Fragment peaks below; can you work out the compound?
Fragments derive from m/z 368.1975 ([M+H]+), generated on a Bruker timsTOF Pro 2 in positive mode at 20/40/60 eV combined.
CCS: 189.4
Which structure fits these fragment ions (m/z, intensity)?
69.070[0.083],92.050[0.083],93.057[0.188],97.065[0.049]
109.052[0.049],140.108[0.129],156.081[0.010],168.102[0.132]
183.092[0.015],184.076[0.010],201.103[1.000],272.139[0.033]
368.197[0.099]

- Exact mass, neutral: 367.1896
- What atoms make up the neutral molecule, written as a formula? C21H25N3O3
- Index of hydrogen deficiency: 11
- Proposed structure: c1(NC(=O)C(C)NC(=O)C2CCCC2)cccc(OCc2ccccn2)c1
